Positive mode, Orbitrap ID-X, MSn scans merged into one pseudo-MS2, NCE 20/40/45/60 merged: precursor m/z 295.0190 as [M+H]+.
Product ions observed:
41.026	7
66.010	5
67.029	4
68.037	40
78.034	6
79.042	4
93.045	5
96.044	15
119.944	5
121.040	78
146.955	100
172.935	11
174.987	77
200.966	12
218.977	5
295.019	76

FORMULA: C11H11BrN4O
SMILES: CCn1cc(Br)c(C(=O)Nc2cccnc2)n1
